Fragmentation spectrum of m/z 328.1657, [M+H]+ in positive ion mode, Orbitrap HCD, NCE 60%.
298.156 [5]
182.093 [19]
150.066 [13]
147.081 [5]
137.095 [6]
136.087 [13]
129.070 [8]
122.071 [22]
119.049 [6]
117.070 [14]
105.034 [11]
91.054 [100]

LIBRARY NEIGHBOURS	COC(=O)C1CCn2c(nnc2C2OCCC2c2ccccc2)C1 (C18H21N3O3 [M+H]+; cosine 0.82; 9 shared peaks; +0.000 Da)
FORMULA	C18H21N3O3
DIAGNOSTIC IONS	91.054 = benzyl/tropylium
RDBE	10
SMILES	COC(=O)C1CCc2nnc(C3OCCC3c3ccccc3)n2C1
